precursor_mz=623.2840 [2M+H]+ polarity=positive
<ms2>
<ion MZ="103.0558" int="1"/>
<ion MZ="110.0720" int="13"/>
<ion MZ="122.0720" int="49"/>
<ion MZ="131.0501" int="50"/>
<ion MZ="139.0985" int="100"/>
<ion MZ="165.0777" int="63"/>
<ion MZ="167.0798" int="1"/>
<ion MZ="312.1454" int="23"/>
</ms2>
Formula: C16H17N5O2
Smiles: O=C(NCc1cc2ccccc2o1)NCc1nnc2n1CCC2
Instrument: Bruker timsTOF Pro 2
Collision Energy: 60 eV
Ccs: 233.2
